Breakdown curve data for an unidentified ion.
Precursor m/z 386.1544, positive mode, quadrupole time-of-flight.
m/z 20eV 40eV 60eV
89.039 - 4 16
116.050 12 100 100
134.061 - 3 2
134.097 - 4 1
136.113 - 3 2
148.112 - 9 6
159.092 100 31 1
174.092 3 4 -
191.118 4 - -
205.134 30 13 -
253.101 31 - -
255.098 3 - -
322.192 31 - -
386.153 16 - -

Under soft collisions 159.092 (C10H11N2+) leads; under hard collisions 116.050 (C8H6N+) leads.
Adduct: [M+H]+
Fragments: 253.101 C12H17N2O2S+; 205.134 C12H17N2O+; 159.092 C10H11N2+; 116.050 C8H6N+; 89.039 C7H5+
Formula: C20H23N3O3S
Smiles: CCN(C(=O)CN(C)S(=O)(=O)Cc1ccc(C#N)cc1)c1ccccc1C
